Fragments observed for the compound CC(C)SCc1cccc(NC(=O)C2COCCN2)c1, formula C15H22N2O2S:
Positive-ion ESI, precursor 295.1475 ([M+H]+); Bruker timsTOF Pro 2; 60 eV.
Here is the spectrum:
{77.040, 0.03} = C6H5+
{79.055, 0.02} = C6H7+
{86.061, 1.00} = C4H8NO+
{91.055, 0.06} = C7H7+
{93.057, 0.03} = C6H7N+
{106.065, 0.05} = C7H8N+
{120.081, 0.03} = C8H10N+
